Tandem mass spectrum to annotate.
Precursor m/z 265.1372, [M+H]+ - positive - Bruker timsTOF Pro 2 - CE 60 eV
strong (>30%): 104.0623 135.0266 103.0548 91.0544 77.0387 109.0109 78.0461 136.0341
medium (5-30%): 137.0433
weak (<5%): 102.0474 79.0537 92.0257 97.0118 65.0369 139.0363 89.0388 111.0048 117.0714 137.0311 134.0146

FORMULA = C14H20N2OS
SMILES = CCSc1ccc(C(C)NC(=O)N2CCC2)cc1
